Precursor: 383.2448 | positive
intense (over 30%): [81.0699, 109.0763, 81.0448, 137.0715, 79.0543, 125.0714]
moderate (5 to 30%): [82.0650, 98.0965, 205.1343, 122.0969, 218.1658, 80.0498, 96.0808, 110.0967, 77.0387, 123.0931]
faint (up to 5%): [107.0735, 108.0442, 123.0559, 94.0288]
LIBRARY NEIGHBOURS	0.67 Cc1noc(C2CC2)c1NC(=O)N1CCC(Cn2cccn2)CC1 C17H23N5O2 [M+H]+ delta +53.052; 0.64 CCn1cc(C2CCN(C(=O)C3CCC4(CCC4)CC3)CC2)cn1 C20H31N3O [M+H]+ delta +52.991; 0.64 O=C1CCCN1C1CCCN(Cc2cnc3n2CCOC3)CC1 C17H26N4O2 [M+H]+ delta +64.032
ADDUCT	[M+H]+
FORMULA	C22H30N4O2
FRAGMENTS	109.0763 C6H9N2+; 81.0699 C6H9+; 81.0448 C4H5N2+
SMILES	C1CCCC1(CNC(=O)C1(C#N)CCCNC1)C(=O)Nc1ccc(C)c(C)c1
INSTRUMENT	Bruker timsTOF Pro 2
COLLISION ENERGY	60 eV
CCS	190.1
